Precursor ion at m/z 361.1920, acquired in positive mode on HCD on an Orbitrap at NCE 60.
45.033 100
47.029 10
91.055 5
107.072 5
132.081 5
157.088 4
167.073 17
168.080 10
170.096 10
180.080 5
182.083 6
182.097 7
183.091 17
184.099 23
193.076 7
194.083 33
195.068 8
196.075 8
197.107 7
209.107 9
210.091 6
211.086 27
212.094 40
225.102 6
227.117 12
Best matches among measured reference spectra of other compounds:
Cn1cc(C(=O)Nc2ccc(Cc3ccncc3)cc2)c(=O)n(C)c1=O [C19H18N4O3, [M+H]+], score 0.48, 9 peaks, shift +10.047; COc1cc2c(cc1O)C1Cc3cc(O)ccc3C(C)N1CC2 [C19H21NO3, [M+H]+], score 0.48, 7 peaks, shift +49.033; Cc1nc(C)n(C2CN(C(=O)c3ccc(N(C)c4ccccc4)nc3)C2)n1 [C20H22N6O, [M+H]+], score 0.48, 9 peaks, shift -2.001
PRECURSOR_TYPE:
[M+H]+
Candidate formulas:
C18H27F3N2S (+0.1 ppm), C17H30Cl2N4 (-0.1 ppm), C20H25FN2O3 (-0.5 ppm); 26 CHNOPSFCl formulas within 5 ppm
Write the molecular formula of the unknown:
C20H25FN2O3
What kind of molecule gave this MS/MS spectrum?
Styrenes
Identify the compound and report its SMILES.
FCCOCCOCCOc1ccc(C=Cc2ccc(NC)cc2)cn1
What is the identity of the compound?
Flobetapir
